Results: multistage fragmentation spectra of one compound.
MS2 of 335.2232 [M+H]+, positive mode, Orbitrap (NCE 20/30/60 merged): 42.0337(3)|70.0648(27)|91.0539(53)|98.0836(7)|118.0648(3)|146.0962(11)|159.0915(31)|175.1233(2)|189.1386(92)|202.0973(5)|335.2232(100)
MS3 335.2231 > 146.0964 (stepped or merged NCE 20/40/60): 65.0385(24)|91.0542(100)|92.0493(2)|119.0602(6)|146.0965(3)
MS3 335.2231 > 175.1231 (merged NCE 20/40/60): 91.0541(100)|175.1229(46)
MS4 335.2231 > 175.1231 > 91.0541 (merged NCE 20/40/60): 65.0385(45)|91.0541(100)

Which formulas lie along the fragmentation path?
C21H27N4+ -(C11H15N3)-> C10H12N+
C21H27N4+ -(C10H12N2)-> C11H15N2+ -(C4H8N2)-> C7H7+
Formula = C21H26N4
Smiles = CCn1c(CN2CCN(Cc3ccccc3)CC2)nc2ccccc21
Name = 2-[(4-benzylpiperazin-1-yl)methyl]-1-ethylbenzimidazole
